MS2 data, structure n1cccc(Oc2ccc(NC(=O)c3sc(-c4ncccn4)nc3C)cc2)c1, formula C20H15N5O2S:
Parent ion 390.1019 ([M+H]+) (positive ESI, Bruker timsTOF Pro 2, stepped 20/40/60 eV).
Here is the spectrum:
tall [30-100%]: m/z 178.0442 [C8H8N3S+], 390.1030 [C20H16N5O2S+]
medium [5-30%]: m/z 106.0408, 176.0286 [C8H6N3S+], 204.0233 [C9H6N3OS+], 213.0665 [C12H9N2O2+]
short [0-5%]: m/z 73.0110, 134.0725
Ion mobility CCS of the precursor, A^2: 182.7
